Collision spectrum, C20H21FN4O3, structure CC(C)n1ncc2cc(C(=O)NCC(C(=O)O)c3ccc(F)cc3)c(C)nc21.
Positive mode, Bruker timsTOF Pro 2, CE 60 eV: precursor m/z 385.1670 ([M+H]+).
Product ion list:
mz_values: [104.050,105.045,132.056,133.063,160.051,162.067,189.078]
intensity_values: [0.07,0.27,1.00,0.40,0.72,0.05,0.05]
ion: [null,null,"C7H6N3+","C9H9O+","C8H6N3O+","C8H8N3O+",null]
Collision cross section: 195.5
